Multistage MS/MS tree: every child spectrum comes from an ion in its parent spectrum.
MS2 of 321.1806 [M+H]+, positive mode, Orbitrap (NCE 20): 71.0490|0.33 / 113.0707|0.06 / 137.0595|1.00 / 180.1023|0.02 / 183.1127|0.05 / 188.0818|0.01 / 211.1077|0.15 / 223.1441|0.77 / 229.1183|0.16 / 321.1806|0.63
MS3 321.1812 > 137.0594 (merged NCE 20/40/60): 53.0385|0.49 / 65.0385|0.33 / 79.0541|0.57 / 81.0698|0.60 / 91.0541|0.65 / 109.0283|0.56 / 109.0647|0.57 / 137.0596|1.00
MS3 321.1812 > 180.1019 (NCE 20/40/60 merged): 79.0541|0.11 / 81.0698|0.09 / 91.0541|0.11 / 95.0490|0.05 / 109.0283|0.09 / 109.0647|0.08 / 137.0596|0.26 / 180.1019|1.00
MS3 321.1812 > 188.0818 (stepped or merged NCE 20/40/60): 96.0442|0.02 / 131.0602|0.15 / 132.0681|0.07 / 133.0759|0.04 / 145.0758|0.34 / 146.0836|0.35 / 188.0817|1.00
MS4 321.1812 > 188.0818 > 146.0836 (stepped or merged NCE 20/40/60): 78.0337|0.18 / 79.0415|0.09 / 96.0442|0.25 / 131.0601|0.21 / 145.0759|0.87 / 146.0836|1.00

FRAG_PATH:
C17H25N2O4+ -(C9H16N2O2)-> C8H9O2+
C17H25N2O4+ -(C7H11NO2)-> C10H14NO2+
C17H25N2O4+ -(C5H13N2O2)-> C12H12O2+
{"formula": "C17H24N2O4", "smiles": "O=C(C1CCCO1)N1CCN(C(=O)c2occc2C(C)C)CC1"}
